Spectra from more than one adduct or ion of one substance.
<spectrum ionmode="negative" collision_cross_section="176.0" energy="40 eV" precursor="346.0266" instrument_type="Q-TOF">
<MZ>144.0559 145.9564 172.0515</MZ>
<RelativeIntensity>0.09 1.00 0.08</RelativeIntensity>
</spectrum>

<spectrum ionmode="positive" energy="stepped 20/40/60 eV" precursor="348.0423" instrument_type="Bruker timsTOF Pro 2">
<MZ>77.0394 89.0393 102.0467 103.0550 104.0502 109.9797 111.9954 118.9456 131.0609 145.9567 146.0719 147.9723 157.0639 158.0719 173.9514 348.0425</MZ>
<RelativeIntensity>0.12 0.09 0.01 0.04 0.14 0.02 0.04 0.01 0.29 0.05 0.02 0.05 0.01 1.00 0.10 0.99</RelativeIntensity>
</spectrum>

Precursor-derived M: 347.0339 from 346.0266 as [M-H]-, 347.0350 from 348.0423 as [M+H]+.
FORMULA: C15H11Cl2N5O
FRAGMENTS: from the [M-H]- precursor, 145.9564 C5H2Cl2N-, 144.0559 C8H6N3-
SMILES: c1(-n2cncn2)cccc(CNC(=O)c2c(Cl)cncc2Cl)c1
